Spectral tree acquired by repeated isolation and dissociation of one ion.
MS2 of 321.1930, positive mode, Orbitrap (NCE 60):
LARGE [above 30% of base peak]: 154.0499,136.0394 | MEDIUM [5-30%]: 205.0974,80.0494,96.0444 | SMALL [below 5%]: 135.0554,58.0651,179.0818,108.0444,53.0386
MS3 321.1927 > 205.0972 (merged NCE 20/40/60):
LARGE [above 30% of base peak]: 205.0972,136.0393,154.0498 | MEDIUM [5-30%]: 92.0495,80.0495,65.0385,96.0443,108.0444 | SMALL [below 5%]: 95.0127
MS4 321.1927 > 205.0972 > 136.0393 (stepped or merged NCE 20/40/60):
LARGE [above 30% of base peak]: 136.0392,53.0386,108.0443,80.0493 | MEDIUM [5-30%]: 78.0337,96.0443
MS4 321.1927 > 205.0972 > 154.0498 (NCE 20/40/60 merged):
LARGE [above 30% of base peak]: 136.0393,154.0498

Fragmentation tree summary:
C16H25N4O3+ -(C5H12N2O)-> C11H13N2O2+ -(C4H7N)-> C7H6NO2+
- The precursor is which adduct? [M+H]+
- Formula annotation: C16H24N4O3
- Please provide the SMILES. CCNC(=O)CN1CCCN(C(=O)c2cccn(C)c2=O)CC1
- Known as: N-ethyl-2-[4-(1-methyl-2-oxo-1,2-dihydropyridine-3-carbonyl)-1,4-diazepan-1-yl]acetamide
